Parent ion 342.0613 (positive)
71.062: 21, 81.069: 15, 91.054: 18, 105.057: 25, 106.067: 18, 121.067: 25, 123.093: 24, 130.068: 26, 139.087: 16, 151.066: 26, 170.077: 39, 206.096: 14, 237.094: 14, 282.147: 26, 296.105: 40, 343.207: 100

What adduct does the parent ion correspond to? [M+H]+
Candidate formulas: C15H13F2NO4S (+2.0 ppm), C9H13ClF5N3O3 (-7.4 ppm), C13H19Cl2FNO2P (+7.5 ppm), C8H18F2NO7PS (+9.0 ppm); 101 CHNOPSFCl formulas within 10 ppm
Neutral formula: C15H13F2NO4S
Annotate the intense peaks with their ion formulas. 105.057 C7H7N+; 91.054 C7H7+
Note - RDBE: 9
Suggested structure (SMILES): Cc1cc(S(=O)(=O)Nc2cccc(C(=O)O)c2C)c(F)cc1F
So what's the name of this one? 3-(2,4-difluoro-5-methylbenzenesulfonamido)-2-methylbenzoic acid
MS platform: Bruker timsTOF Pro 2
CE: 20/40/60 eV combined
Collision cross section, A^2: 187.1
